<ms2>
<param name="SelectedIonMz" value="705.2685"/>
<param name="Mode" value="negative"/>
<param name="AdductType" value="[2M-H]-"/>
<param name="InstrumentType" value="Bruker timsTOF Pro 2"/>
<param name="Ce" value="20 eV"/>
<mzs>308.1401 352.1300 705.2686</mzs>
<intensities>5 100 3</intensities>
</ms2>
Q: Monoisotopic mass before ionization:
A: 353.1376
Q: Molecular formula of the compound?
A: C19H19N3O4
Q: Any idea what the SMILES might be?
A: O=C(Nc1cccc(CNC(=O)C2(C(=O)O)CCC2)c1)c1ccncc1
